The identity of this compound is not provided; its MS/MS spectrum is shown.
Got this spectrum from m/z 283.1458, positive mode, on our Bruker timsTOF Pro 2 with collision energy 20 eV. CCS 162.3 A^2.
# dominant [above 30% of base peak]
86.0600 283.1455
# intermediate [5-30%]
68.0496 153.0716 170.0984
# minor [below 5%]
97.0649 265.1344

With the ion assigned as [M+H]+, the free molecule has mass 283.1458 - 1.0073 = 282.1385.
Of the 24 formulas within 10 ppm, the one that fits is C14H19FN2O3 (+2.0 ppm, RDBE 6).
Annotated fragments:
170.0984 C9H13FNO+, loss of C5H7NO2
153.0716 C9H10FO+, loss of C5H10N2O2
86.0600 C4H8NO+, loss of C10H12FNO2
68.0496 C4H6N+, loss of C10H14FNO3
Cleaved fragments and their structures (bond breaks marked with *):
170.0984 *NCCc1ccc(OC)c(F)c1
153.0716 *CCc1ccc(OC)c(F)c1
86.0600 *C1CC(O)CN1
68.0496 *C1CNC(*)C1
Annotation: COc1ccc(CCNC(=O)C2CC(O)CN2)cc1F, C14H19FN2O3
